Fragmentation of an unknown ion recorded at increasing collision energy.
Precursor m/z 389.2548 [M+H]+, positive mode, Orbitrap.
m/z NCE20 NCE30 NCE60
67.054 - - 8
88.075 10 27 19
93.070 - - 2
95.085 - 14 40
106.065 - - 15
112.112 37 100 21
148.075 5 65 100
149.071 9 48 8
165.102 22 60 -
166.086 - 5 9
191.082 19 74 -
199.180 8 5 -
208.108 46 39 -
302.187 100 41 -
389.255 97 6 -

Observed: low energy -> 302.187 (C17H24N3O2+) base peak; high energy -> 148.075 (C9H10NO+) base peak.
Write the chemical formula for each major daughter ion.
302.187 C17H24N3O2+; 208.108 C10H14N3O2+; 191.082 C10H11N2O2+; 165.102 C9H13N2O+; 149.071 C8H9N2O+; 148.075 C9H10NO+; 112.112 C7H14N+; 106.065 C7H8N+
Q: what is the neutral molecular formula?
C21H32N4O3
What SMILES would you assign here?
c1ccc(CNC(=O)NCC2(N3CCOCC3)CCCCC2)cc1NC(C)=O
